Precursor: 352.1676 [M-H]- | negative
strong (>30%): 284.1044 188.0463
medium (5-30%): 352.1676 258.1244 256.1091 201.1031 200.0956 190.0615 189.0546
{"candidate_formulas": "C20H23N3O3 (+2.6 ppm), C17H27ClF3NO (+4.4 ppm), C16H27F3NO2P (+4.9 ppm); 24 CHNOPSFCl formulas within 5 ppm", "formula": "C20H23N3O3", "fragments": "284.1044 C15H14N3O3-; 258.1244 C14H16N3O2-; 256.1091 C14H14N3O2-; 201.1031 C12H13N2O-; 200.0956 C12H12N2O-; 190.0615 C9H8N3O2-; 188.0463 C9H6N3O2-", "groups": "amide; benzene ring; furan; imidazole", "smiles": "CN(Cc1occc1C)C(=O)c1ccc2c(c1)[nH]c(=O)n2C1CCCC1", "instrument": "Orbitrap ID-X", "collision_energy": "NCE 45%"}
